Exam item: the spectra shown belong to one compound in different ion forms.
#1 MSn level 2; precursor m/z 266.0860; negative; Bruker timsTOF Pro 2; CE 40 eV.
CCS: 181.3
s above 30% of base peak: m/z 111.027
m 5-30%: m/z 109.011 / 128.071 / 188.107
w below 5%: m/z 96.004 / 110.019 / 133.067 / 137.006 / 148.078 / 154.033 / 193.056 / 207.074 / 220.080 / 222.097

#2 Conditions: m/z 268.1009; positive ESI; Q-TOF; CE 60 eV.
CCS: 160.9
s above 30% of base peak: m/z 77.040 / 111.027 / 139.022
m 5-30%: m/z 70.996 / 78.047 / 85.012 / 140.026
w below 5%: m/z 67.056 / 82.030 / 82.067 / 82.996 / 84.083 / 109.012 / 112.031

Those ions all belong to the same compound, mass 267.0933 from 266.0860 as [M-H]-; 267.0936 from 268.1009 as [M+H]+.
{"formula": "C13H17NO3S", "fragments": "from the [M+H]+ precursor, 139.022 C7H7OS+; 111.027 C6H7S+; 82.030 C4H4NO+; 77.040 C6H5+; 67.056 C5H7+", "smiles": "Cc1cc(C(=O)N2CCC(C(=O)O)CC2)c(C)s1"}
